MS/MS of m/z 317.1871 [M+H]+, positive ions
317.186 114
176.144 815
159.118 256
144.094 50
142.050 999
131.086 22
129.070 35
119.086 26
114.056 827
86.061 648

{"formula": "C18H24N2O3", "fragments": "176.144 C12H18N+; 159.118 C12H15+; 144.094 C11H12+; 142.050 C6H8NO3+; 129.070 C10H9+; 114.056 C5H8NO2+; 86.061 C4H8NO+", "smiles": "Cc1ccc(C)c(C2CCCN2C(=O)CN2CCOCC2=O)c1", "instrument": "Bruker timsTOF Pro 2", "collision_energy": "stepped 20/40/60 eV", "ccs": "169.1"}
